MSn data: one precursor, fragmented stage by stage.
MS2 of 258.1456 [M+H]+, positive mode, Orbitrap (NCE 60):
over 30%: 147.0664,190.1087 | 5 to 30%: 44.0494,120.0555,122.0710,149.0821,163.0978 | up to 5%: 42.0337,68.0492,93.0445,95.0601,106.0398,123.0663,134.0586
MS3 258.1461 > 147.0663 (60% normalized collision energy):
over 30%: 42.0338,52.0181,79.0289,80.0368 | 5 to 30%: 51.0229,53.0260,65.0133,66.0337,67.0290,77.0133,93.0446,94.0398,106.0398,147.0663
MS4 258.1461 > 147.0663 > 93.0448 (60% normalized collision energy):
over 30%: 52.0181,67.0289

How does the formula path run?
C12H16N7+ -(C5H9N3)-> C7H7N4+ -(C2H2N2)-> C5H5N2+
Based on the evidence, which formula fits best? C12H15N7
SMILES: Cc1nc(NCCn2cccn2)c2cnn(C)c2n1
